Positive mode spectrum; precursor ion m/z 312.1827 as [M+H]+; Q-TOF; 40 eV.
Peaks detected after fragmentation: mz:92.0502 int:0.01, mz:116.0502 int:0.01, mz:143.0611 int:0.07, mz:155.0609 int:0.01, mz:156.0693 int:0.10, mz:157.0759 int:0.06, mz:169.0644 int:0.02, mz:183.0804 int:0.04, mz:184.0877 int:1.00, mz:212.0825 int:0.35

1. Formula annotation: C17H21N5O
2. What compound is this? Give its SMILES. Cc1ccc(Nc2cccc(C(=O)N3CCC(CN)C3)c2)nn1
